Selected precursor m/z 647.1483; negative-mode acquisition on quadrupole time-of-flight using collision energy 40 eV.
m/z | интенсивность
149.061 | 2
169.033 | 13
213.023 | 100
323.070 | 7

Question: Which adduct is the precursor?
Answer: [2M-H]-
Question: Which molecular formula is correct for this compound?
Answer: C14H16N2O5S
Question: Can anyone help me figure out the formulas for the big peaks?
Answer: 213.023 C9H9O4S-, 169.033 C8H9O2S-
Question: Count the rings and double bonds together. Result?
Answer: 8
Question: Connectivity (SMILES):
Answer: CCc1oncc1NS(=O)(=O)c1cc(C)c(C)c(C(=O)O)c1
